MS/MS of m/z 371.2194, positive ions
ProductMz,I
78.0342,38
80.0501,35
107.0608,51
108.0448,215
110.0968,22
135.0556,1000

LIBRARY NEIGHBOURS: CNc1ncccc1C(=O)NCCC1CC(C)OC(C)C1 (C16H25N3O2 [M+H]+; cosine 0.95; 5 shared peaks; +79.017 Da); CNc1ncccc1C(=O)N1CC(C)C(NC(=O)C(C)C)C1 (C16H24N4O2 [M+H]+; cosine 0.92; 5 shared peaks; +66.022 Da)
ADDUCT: [M+H]+
CANDIDATE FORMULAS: C16H35FN2O2S2 (-0.7 ppm), C19H26N6O2 (+1.1 ppm), C24H26N4 (-9.8 ppm); 52 CHNOPSFCl formulas within 10 ppm
FORMULA: C19H26N6O2
FRAGMENTS: 135.0556 C7H7N2O+; 108.0448 C6H6NO+; 107.0608 C6H7N2+; 80.0501 C5H6N+; 78.0342 C5H4N+
SMILES: CNc1ncccc1C(=O)N1CCC(C2CC2)C1c1n[nH]c(=O)n1C(C)C
INSTRUMENT: Bruker timsTOF Pro 2
COLLISION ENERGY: 40 eV
CCS: 191.0
